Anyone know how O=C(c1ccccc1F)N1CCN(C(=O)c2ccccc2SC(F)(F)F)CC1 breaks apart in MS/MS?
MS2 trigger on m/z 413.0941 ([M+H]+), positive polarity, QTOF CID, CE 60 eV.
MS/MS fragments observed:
         Product m/z    RelativeIntensity
            204.9935                  470
            176.9985                  215
            156.9926                   97
            154.9967                  406
            145.0264                  102
            135.9983                  839
            127.0015                  114
            123.0250                 1000
            108.0033                  162
             95.0297                  502
             75.0237                   77
             74.0155                   40
